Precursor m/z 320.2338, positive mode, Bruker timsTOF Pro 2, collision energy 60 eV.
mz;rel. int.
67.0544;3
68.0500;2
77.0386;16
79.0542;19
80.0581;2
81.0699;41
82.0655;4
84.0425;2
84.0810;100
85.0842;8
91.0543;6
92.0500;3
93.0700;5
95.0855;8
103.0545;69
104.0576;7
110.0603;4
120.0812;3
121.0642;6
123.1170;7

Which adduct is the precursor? [M+H]+. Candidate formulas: C11H29N9S (-0.4 ppm), C18H29N3O2 (+1.7 ppm), C16H34NO3P (-3.5 ppm), C17H34ClNO2 (-4.0 ppm), C13H30ClN7 (+4.4 ppm); 10 CHNOPSFCl formulas within 10 ppm. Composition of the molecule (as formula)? C18H29N3O2. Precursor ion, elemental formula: C18H30N3O2+. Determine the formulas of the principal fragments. 103.0545 C8H7+; 84.0810 C5H10N+; 81.0699 C6H9+. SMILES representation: C1C(NC(=O)NC(CO)c2ccccc2)CC(C)(C)NC1(C)C.
